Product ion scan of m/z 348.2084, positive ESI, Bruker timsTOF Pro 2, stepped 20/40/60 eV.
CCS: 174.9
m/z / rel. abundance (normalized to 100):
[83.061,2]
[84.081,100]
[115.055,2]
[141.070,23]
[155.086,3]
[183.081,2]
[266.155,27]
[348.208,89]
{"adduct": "[M+H]+", "formula": "C22H25N3O", "fragments": "266.155 C18H20NO+, 155.086 C12H11+, 141.070 C11H9+, 84.081 C5H10N+", "name": "1-[3-(2-methyl-1H-imidazol-1-yl)piperidin-1-yl]-3-(naphthalen-2-yl)propan-1-one", "smiles": "C1CC(n2ccnc2C)CN(C(=O)CCc2ccc3ccccc3c2)C1"}
